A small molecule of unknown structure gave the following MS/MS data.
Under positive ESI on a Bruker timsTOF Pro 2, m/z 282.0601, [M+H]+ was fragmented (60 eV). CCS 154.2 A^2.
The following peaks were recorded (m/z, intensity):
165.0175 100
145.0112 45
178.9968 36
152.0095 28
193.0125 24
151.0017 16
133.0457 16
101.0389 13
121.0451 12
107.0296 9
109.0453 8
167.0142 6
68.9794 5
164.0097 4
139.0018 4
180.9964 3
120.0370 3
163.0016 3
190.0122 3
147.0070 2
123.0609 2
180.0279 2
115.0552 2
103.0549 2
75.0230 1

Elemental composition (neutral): C13H12FNO3S
Annotation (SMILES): COC(=O)c1sc2cccc(F)c2c1CNC(C)=O
